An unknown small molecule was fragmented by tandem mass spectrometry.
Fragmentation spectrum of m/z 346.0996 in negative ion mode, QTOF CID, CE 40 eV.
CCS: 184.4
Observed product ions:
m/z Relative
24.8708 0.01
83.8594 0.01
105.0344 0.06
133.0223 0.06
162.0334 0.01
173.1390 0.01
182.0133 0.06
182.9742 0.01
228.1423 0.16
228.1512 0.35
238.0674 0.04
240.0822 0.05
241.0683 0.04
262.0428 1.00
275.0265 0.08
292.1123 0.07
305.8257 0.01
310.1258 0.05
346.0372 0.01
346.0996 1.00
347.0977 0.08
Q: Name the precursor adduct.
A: [M-H]-
Q: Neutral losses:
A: ClH (hydrogen chloride) to 310.1258
Q: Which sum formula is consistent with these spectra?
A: C14H22ClN3O3S
Q: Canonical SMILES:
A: CC(C)CNc1ncc(S(=O)(=O)N2CCC(O)CC2)cc1Cl
